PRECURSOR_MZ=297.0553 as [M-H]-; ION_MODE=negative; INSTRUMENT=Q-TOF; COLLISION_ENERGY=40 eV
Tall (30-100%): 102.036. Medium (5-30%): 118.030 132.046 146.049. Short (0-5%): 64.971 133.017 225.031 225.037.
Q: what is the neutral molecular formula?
C12H14N2O5S
Substructures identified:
carboxylic acid; methoxy; nitrile; sulfonamide; benzene ring
Output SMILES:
S(=O)(=O)(c1ccc(C#N)cc1OC)N(C)C(C)C(=O)O
